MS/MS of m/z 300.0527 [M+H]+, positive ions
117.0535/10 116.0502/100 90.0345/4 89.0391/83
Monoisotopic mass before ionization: 299.0453. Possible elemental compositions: C11H8F3N5S (+0.6 ppm), C8H15ClF4NO2P (-3.6 ppm), C10H7F2N5O4 (-4.0 ppm), C9H15Cl2F4NO (-4.2 ppm), C13H11F2NO3S (+8.9 ppm); 53 CHNOPSFCl formulas within 10 ppm. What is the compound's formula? C11H8F3N5S. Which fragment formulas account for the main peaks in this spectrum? 116.0502 C8H6N+, 89.0391 C7H5+. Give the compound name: 4-({[1-(2,2,2-trifluoroethyl)-1H-1,2,3,4-tetrazol-5-yl]sulfanyl}methyl)benzonitrile. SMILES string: N#Cc1ccc(CSc2nnnn2CC(F)(F)F)cc1. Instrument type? Bruker timsTOF Pro 2. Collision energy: 60 eV. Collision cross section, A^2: 162.1.
